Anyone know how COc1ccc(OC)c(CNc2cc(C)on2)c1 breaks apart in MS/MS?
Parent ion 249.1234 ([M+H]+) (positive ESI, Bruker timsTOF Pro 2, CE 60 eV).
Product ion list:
* x:77.040 RelativeIntensity:57 id:C6H5+
* x:78.047 RelativeIntensity:100 id:C6H6+
* x:91.054 RelativeIntensity:70 id:C7H7+
* x:93.065 RelativeIntensity:3
* x:94.068 RelativeIntensity:3
* x:105.034 RelativeIntensity:24 id:C7H5O+
* x:121.066 RelativeIntensity:64 id:C8H9O+
CCS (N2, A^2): 238.0
